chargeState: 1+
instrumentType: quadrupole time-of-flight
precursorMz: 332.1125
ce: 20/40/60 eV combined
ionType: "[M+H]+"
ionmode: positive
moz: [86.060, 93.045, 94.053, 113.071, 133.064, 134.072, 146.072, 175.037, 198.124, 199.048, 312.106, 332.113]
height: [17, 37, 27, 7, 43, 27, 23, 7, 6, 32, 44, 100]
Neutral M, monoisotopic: 331.1045. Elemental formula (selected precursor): C16H13F3N5+. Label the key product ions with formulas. 312.106 C16H12F2N5+; 199.048 C9H6F3N2+; 133.064 C7H7N3+. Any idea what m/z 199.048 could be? C9H6F3N2+. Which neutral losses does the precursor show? FH (hydrogen fluoride) to 312.106. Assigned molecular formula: C16H12F3N5. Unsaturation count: 12. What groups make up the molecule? aniline nitrogen, nitrile, benzene ring, pyridine, trifluoromethyl. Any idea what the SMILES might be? FC(F)(F)c1ccc(NCCc2nnc3ccccn23)c(C#N)c1.
